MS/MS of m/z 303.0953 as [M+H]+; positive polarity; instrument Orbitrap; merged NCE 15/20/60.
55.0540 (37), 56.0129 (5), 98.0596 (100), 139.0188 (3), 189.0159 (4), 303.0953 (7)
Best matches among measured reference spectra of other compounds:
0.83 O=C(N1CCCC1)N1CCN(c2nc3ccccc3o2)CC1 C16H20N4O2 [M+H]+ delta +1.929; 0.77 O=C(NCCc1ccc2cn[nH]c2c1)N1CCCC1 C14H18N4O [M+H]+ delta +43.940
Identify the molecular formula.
C13H13F3N2O3
Which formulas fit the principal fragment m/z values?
98.0596 C5H8NO+; 56.0129 C2H2NO+; 55.0540 C4H7+
2D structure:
O=C(NC1(C(F)(F)F)Oc2ccccc2O1)N1CCCC1
